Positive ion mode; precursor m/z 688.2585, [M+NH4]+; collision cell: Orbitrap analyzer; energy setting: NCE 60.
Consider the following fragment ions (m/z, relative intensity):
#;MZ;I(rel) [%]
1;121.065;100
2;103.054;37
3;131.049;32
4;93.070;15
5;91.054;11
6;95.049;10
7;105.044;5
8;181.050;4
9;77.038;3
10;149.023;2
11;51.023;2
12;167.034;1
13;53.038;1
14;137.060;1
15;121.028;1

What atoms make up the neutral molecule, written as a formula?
C34H38O14
Label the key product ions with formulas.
181.050 C9H9O4+, 131.049 C9H7O+, 121.065 C8H9O+, 103.054 C8H7+, 95.049 C6H7O+, 93.070 C7H9+, 91.054 C7H7+, 77.038 C6H5+
For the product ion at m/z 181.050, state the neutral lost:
C25H33NO10
What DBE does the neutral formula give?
16
Write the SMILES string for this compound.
COC(=O)C1=COC(OC2OC(CO)C(O)C(O)C2O)C(=CCOC(=O)C=Cc2ccccc2)C1CC(=O)OCCc1ccc(O)cc1
